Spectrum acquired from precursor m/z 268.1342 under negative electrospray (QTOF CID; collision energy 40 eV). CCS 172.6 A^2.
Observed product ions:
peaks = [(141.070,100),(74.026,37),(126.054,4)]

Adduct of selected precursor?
[M-H]-
neutral_monoisotopic_mass:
269.1416
Formula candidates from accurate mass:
C17H19NO2 (-0.4 ppm), C10H19N7S (-2.9 ppm), C14H20FNO3 (-4.6 ppm), C15H18F3N (+8.7 ppm), C11H21F2NO4 (-8.9 ppm); 20 CHNOPSFCl formulas within 10 ppm
Formula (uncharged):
C17H19NO2
Major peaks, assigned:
141.070 C11H9-; 74.026 C2H4NO2-
Fingerprint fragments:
74.026 = glycinate
Give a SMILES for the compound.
O=C(O)CN1CCCC1Cc1ccc2ccccc2c1
Record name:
2-{2-[(naphthalen-2-yl)methyl]pyrrolidin-1-yl}acetic acid
